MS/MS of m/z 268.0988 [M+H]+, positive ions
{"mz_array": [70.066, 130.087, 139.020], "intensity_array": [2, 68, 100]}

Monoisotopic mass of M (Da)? 267.0907. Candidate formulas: C13H14FNO4 (+3.1 ppm), C11H19F2NS2 (-4.4 ppm), C8H14F5NO3 (+8.0 ppm); 20 CHNOPSFCl formulas within 10 ppm. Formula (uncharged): C13H14FNO4. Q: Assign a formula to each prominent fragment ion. 139.020 C7H4FO2+, 130.087 C6H12NO2+. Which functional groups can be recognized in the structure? ester, amide, phenol, methoxy, benzene ring, aryl fluoride. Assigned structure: COC(=O)CN(C(=O)c1ccc(O)cc1F)C1CC1. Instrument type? Bruker timsTOF Pro 2. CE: 20 eV. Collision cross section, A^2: 221.2.
